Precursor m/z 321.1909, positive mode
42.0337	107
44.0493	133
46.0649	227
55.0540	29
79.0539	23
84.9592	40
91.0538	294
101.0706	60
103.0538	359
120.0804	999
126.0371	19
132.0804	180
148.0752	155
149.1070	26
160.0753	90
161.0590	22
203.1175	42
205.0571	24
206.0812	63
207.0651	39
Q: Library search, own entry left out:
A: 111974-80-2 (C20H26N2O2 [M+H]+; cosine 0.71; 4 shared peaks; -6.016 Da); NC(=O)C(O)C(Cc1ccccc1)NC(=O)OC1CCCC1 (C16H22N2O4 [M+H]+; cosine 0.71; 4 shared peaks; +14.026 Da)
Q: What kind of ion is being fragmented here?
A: [M+H]+
Q: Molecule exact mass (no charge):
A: 320.1848
Q: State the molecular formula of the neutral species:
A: C16H24N4O3
Q: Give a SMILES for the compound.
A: CC(NC(=O)CNC(C)(C(N)=O)c1ccccc1)C(=O)N(C)C
Q: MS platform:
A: Orbitrap ID-X
Q: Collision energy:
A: 60% (normalized)
